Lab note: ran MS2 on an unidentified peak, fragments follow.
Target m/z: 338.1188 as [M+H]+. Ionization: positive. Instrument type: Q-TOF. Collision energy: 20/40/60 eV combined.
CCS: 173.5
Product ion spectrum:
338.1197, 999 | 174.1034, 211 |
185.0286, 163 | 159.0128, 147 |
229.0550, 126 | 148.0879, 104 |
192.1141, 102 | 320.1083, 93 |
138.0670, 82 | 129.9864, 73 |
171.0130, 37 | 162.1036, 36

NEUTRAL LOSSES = H2O (water) to 320.1083
FORMULA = C15H17ClFN5O
SMILES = O1C(CNc2ncc(Cl)cc2F)CCC1c1nc(C2CC2)n[nH]1
